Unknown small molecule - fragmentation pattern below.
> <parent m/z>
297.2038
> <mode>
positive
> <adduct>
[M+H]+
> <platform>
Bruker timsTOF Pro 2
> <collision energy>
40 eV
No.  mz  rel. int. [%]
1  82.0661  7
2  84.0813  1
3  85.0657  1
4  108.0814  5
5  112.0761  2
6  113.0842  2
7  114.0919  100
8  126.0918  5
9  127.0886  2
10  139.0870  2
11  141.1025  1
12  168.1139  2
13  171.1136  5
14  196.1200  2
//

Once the [M+H]+ adduct is accounted for, M = 297.2038 - 1.0073 = 296.1965 Da.
With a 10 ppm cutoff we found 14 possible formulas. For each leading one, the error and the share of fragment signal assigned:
C13H24N6O2 +1.5 ppm, 100%
C10H25FN6O3 -2.3 ppm, 82%
C11H29N4O3P -4.1 ppm, 77%
C11H23F3N6 +9.8 ppm, 89%
Anyone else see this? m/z 171.1136 fits C8H15N2O2+ from C13H24N6O2 but nothing from C11H23F3N6.
Since C13H24N6O2 explains more fragment intensity than any rival, it was chosen (+1.5 ppm, RDBE 5).
Sub-formulas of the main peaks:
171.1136 C8H15N2O2+, loss of C5H10N4
126.0918 C7H12NO+, loss of C6H13N5O
114.0919 C6H12NO+, loss of C7H13N5O
108.0814 C7H10N+, loss of C6H15N5O2
82.0661 C5H8N+, loss of C8H17N5O2
Explained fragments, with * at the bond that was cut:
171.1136 *CN1CCCC1(COC)C(N)=O
126.0918 *CN1CCCC1(*)COC
114.0919 *N1CCCC1(*)COC
Structure: COCC1(C(N)=O)CCCN1Cc1nnnn1C(C)(C)C (C13H24N6O2).
